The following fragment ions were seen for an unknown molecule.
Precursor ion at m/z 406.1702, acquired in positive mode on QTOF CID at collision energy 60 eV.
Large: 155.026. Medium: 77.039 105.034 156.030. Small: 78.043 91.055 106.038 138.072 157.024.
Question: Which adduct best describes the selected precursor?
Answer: [M+H]+
Question: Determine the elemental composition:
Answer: C21H25ClFN3O2
Question: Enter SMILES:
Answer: COc1ccc(CNCCC(=O)N2CCN(c3ccc(F)cc3)CC2)cc1Cl
